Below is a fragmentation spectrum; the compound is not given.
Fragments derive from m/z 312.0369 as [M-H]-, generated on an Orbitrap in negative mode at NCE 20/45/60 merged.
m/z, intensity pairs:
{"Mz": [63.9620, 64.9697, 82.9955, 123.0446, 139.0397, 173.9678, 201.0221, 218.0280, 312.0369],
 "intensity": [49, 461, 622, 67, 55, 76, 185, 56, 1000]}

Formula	C13H15NO4S2
Smiles	COc1ccc(S(=O)(=O)NCc2cccs2)cc1OC
